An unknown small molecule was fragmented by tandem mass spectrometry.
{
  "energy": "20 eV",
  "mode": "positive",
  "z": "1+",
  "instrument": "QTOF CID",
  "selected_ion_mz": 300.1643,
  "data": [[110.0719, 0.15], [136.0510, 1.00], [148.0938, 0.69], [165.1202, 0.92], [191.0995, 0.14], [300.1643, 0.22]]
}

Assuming [M+H]+, what neutral mass results? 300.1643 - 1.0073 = 299.1570 Da.
Formula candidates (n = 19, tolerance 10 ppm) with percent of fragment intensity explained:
C10H20F3N5O2 +0.4 ppm, 60%
C11H24F2N3O2P -1.3 ppm, 60%
C13H19F2N5O +4.2 ppm, 100%
The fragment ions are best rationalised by C13H19F2N5O (delta +4.2 ppm, RDBE 6).
The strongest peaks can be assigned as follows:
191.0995 C8H13F2N2O+, loss of C5H7N3
165.1202 C7H15F2N2+, loss of C6H5N3O
148.0938 C7H12F2N+, loss of C6H8N4O
136.0510 C6H6N3O+, loss of C7H14F2N2
For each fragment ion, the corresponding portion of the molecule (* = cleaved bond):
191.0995 *C(=O)NCC1CCCN1CC(F)F
165.1202 *NCC1CCCN1CC(F)F
148.0938 *CC1CCCN1CC(F)F
136.0510 *C(=O)Nc1ccnnc1C
Conclusion: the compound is Cc1nnccc1NC(=O)NCC1CCCN1CC(F)F, formula C13H19F2N5O.
